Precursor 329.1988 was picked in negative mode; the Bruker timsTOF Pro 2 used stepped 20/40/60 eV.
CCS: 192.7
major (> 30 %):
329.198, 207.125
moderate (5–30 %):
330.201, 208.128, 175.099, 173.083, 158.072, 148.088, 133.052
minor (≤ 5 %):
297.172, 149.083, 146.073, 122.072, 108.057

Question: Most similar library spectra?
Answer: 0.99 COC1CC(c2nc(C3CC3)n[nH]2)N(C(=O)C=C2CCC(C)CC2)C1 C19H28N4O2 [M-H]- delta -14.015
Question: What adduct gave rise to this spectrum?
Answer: [M-H]-
Question: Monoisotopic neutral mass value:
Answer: 330.2056
Question: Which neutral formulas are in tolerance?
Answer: C11H26N10S (-0.6 ppm), C18H26N4O2 (+1.5 ppm), C13H26F4N4O (+5.5 ppm), C13H24F2N8 (-9.5 ppm); 20 CHNOPSFCl formulas within 10 ppm
Question: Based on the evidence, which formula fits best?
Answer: C18H26N4O2
Question: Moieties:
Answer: amide; methoxy; pyrrolidine
Question: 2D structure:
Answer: O(C)C1CC(c2nc(C3CC3)n[nH]2)N(C(=O)C=C2CCCCC2)C1
Question: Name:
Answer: 2-cyclohexylidene-1-[(2S,4R)-2-(3-cyclopropyl-1H-1,2,4-triazol-5-yl)-4-methoxypyrrolidin-1-yl]ethan-1-one
